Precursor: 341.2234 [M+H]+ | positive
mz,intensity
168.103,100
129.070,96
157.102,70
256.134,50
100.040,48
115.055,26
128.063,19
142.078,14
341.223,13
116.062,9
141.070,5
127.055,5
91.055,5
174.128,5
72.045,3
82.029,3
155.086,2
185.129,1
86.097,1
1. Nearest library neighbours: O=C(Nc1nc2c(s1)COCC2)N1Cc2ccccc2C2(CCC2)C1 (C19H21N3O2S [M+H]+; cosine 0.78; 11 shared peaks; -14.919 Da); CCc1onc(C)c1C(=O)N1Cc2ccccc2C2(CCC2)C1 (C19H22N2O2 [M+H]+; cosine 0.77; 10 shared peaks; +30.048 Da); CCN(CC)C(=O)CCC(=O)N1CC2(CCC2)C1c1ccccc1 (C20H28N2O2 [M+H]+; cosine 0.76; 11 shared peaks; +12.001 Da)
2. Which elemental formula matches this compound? C21H28N2O2
3. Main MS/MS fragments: 256.134 C16H18NO2+; 168.103 C9H14NO2+; 157.102 C12H13+; 142.078 C11H10+; 129.070 C10H9+; 128.063 C10H8+; 115.055 C9H7+; 100.040 C4H6NO2+
4. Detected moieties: amide; benzene ring
5. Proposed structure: O=C(CCC(=O)NC1CCCC1)NCC1C2CCc3ccccc3C21
6. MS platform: Bruker timsTOF Pro 2
7. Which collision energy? 20/40/60 eV combined
8. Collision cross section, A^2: 198.7
